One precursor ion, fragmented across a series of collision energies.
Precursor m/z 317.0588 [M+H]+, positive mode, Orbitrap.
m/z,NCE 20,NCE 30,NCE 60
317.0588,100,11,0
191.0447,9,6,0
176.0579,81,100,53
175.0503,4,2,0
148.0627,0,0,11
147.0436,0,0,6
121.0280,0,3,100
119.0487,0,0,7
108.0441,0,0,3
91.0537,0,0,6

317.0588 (C15H13N2O4S+) dominates at low energy and 121.0280 (C7H5O2+) at high energy.
FRAGMENTS	176.0579 C9H8N2O2+; 148.0627 C8H8N2O+; 121.0280 C7H5O2+
FORMULA	C15H12N2O4S
SMILES	O=C1NN=C(CS(=O)(=O)c2ccccc2)Oc2ccccc21
NAME	2-[(phenylsulfonyl)methyl]-1,3,4-benzoxadiazepin-5-ol
